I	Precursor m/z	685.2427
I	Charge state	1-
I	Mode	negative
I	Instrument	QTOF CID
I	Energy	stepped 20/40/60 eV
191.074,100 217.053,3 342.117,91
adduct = [2M-H]-
formula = C17H15F2N5O
precursor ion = C34H29F4N10O2-
fragments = 342.117 C17H14F2N5O-; 191.074 C9H8FN4-
groups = urea, benzene ring, aryl fluoride
name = 3-{[3-(4-fluorophenyl)-1H-1,2,4-triazol-5-yl]methyl}-1-[(3-fluorophenyl)methyl]urea
smiles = c1c(F)cccc1CNC(=O)NCc1nc(-c2ccc(F)cc2)n[nH]1
